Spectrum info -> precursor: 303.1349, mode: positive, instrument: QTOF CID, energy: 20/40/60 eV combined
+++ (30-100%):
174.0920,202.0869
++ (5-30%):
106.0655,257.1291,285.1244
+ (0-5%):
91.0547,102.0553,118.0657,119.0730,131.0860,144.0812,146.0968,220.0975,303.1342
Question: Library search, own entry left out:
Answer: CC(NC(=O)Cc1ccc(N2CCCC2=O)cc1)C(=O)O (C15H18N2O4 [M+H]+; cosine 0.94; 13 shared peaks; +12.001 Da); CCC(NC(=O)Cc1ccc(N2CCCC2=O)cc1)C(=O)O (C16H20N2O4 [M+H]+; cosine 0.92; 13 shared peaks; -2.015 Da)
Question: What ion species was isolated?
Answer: [M+H]+
Question: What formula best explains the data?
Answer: C16H18N2O4
Question: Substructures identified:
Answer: carboxylic acid, amide, lactam, benzene ring
Question: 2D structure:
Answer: O=C(Cc1ccc(N2CCCC2=O)cc1)NC1(C(=O)O)CC1
